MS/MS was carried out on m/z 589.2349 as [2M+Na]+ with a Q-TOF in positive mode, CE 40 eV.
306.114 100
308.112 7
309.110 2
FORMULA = C14H21NO3S
